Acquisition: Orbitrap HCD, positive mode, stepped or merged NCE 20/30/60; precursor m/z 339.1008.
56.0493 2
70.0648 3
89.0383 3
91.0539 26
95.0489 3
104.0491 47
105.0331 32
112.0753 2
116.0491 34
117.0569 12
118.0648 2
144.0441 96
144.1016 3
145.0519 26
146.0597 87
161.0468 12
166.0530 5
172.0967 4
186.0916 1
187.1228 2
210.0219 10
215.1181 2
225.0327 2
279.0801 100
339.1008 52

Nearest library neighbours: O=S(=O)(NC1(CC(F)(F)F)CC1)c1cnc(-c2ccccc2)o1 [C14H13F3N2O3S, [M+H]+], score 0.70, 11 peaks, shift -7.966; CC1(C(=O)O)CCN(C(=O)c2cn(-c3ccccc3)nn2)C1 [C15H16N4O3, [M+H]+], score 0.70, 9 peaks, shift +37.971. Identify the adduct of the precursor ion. [M+H]+. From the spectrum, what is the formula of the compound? C15H18N2O5S. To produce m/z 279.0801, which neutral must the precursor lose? C2H4O2. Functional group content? ester, methoxy, sulfonamide, benzene ring. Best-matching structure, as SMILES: COC(=O)C(NS(=O)(=O)c1cnc(-c2ccccc2)o1)C(C)C.
